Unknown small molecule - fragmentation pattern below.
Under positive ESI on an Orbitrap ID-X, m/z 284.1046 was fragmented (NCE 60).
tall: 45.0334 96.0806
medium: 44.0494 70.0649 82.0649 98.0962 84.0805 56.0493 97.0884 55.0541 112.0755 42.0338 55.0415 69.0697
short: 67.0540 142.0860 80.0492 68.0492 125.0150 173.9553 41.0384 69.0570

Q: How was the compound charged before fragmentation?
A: [M+H]+
Q: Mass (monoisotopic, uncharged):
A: 283.0975
Q: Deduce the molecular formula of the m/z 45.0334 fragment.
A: C2H5O+
Q: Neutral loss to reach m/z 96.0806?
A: C8H9ClO3
Q: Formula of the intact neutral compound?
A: C14H18ClNO3
Q: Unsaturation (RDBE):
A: 6
Q: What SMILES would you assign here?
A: COCC(=O)N1CCC(Oc2ccccc2Cl)CC1
Q: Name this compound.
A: 1-[4-(2-chlorophenoxy)piperidin-1-yl]-2-methoxyethan-1-one
